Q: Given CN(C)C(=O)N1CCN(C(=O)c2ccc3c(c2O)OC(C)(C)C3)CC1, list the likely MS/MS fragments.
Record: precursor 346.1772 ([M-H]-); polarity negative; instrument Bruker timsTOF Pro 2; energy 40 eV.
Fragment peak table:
```text
[108.020,44]
[145.068,86] = C10H9O-
[163.075,199]
[178.045,45]
[188.071,34]
[189.053,48]
[232.097,999]
[258.117,92] = C15H16NO3-
[346.175,155]
```
